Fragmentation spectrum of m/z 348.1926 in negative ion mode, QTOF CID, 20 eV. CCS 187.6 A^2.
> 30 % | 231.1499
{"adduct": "[M+HCOO]-", "neutral_mass": "303.1947", "formula": "C17H25N3O2", "groups": "amide, aniline nitrogen, benzene ring", "smiles": "Cc1cccc(N(CCC(N)=O)CC(=O)NC2CCCC2)c1"}
